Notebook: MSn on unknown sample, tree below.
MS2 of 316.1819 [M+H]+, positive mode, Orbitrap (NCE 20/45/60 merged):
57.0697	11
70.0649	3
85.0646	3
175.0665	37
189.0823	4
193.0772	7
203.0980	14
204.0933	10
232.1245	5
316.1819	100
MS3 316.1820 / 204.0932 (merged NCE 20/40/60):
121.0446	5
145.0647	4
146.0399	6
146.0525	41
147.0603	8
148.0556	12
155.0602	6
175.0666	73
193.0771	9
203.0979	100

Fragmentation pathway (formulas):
C18H23FN3O+, minus C7H12O gives C11H11FN3+
1. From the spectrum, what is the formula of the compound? C18H22FN3O
2. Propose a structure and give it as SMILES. CCCCC(=O)N1CCCn2nc(-c3ccc(F)cc3)cc2C1
3. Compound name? 1-[2-(4-FLUOROPHENYL)-4H,5H,6H,7H,8H-PYRAZOLO[1,5-A][1,4]DIAZEPIN-5-YL]PENTAN-1-ONE
